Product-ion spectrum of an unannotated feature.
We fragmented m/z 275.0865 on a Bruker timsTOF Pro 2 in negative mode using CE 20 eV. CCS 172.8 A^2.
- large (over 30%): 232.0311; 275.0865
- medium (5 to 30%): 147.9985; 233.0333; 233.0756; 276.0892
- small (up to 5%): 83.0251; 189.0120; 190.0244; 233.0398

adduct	[M-H]-
neutral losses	C2H2O (ketene) to 233.0756; C3H6 (propene) to 233.0398
formula	C14H16N2O2S
groups	amide; benzene ring; thiazole
smiles	CCCOc1ccc(-c2csc(NC(C)=O)n2)cc1
